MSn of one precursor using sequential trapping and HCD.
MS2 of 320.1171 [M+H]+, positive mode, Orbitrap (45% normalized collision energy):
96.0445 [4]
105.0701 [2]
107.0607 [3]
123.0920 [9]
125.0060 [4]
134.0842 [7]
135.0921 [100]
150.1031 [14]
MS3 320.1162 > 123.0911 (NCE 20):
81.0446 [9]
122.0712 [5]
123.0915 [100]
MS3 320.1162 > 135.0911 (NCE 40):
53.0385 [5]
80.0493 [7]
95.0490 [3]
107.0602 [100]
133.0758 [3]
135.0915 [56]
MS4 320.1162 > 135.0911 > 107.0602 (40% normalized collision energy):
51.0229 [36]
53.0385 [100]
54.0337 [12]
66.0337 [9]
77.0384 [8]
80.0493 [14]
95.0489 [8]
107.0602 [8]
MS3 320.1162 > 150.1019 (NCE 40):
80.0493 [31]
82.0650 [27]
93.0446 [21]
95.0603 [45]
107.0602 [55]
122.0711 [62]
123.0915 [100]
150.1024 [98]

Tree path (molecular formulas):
C16H19ClN3O2+ -(C9H8ClNO2)-> C7H11N2+
C16H19ClN3O2+ -(C8H8ClNO2)-> C8H11N2+ -(C2H4)-> C6H7N2+
C16H19ClN3O2+ -(C8H7ClO2)-> C8H12N3+
FORMULA: C16H18ClN3O2
SMILES: O=C(COc1ccc(Cl)cc1)NCc1cnn2c1CCCC2
